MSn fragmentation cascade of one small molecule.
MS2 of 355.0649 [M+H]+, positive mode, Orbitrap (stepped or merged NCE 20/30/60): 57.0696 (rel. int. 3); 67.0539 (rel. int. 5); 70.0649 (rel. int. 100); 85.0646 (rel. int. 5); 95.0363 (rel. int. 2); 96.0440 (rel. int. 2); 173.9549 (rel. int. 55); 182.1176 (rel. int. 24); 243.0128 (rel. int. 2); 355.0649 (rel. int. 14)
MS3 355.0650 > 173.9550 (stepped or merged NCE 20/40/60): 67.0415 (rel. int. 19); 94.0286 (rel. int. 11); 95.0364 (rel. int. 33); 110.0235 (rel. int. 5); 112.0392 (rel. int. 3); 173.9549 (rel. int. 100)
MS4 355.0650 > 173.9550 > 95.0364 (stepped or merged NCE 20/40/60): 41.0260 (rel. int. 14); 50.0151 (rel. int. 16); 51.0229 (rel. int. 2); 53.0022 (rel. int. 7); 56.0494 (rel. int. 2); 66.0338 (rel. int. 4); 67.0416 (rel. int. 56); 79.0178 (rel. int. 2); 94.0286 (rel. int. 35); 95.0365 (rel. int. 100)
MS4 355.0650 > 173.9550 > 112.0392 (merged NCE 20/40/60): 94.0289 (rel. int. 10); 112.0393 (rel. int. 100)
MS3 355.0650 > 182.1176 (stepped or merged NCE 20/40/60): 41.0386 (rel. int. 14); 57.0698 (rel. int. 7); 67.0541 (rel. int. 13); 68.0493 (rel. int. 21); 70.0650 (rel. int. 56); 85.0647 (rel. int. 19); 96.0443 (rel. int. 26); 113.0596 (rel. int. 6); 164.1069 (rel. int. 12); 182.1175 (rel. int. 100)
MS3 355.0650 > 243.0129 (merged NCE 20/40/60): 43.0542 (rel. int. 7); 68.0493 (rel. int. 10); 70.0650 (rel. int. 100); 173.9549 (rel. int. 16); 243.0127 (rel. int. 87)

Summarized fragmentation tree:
C15H20BrN2O3+ -(C10H15NO2)-> C5H5BrNO+ -(Br)-> C5H5NO+
C15H20BrN2O3+ -(C5H4BrNO)-> C10H16NO2+
C15H20BrN2O3+ -(C6H8O2)-> C9H12BrN2O+
Question: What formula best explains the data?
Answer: C15H19BrN2O3
Question: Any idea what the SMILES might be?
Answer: O=C(C1CCOCC1)N1CCC(Oc2ccncc2Br)C1
